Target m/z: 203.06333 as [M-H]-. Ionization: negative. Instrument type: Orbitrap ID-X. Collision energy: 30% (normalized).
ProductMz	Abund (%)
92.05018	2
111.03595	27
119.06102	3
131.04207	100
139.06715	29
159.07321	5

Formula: C8H10F2N2O2
Neutral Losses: CO2 (carbon dioxide) to 159.07321
Rdbe: 4
Groups: carboxylic acid; pyrazole
Smiles: Cc1cc(C(F)F)nn1C(C)C(=O)O
